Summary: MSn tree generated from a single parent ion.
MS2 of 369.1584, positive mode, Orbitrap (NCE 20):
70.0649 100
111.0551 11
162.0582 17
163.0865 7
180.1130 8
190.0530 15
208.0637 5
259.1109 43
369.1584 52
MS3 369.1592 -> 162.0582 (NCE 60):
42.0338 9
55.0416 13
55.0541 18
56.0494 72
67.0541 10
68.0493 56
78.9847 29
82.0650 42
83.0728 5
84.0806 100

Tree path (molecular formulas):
C16H25N4O4S+ -(C10H13N3O2)-> C6H12NO2S+
Question: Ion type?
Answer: [M+H]+
Question: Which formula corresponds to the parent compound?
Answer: C16H24N4O4S
Question: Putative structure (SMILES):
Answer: c1(C)ccc(OC2CCN(C(=O)C3CCN(S(C)(=O)=O)CC3)C2)nn1
